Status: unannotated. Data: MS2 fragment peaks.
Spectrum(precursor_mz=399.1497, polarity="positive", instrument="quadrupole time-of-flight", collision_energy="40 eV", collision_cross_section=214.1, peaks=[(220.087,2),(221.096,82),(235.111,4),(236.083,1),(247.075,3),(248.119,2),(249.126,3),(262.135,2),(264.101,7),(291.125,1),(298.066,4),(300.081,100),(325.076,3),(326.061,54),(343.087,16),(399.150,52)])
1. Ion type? [M+H]+
2. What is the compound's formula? C20H22N4O3S
3. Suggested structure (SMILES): CCC(C)NC(=O)c1ccc(Nc2ncnc3ccc(S(C)(=O)=O)cc23)cc1
